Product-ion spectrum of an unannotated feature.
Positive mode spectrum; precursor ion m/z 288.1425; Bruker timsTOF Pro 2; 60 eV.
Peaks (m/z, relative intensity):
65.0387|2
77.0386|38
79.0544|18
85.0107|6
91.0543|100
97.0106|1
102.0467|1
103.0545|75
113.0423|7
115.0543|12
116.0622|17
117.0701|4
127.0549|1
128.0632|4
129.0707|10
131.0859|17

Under [M+H-H2O]+, neutral M equals 288.1425 + 17.0033 = 305.1458 Da.
Within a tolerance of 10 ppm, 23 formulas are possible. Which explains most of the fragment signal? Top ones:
C14H24FNO3S -1.0 ppm, 93%
C12H18F3N5O -1.8 ppm, 94%
C17H23NO2S +2.7 ppm, 99%
C10H20FN7OS +7.8 ppm, 98%
C14H19N5O3 -9.8 ppm, 94%
Candidate C17H23NO2S preferred (+2.7 ppm, RDBE 7); candidates such as C10H20FN7OS achieve the same coverage only with more heteroatom kinds.
Observed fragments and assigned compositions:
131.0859 C10H11+, loss of C7H11NOS
103.0545 C8H7+, loss of C9H15NOS
91.0543 C7H7+, loss of C10H15NOS
79.0544 C6H7+, loss of C11H15NOS
77.0386 C6H5+, loss of C11H17NOS; phenyl
Our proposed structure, O=C(NCC1(O)CCSCC1)C1(c2ccccc2)CCC1, matches the formula C17H23NO2S.
